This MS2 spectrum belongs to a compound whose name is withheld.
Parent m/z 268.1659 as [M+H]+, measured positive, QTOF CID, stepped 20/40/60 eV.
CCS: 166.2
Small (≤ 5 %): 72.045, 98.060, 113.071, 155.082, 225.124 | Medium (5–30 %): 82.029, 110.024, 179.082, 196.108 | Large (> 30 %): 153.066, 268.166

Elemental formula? C13H21N3O3
Predicted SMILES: CCC(CO)N1CCN(C(=O)c2cc(C)no2)CC1
